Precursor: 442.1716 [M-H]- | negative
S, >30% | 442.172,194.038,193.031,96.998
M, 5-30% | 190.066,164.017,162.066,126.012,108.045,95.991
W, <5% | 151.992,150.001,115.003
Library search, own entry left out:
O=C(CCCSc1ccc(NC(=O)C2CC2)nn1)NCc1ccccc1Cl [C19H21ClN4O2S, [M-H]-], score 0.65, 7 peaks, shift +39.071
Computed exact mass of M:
443.1791
Molecular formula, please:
C22H26FN5O2S
Connectivity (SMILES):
O=C(Nc1ccc(SCCCC(=O)N2CCN(c3ccccc3F)CC2)nn1)C1CC1
MS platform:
Orbitrap ID-X
Which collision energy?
stepped or merged NCE 20/45/60
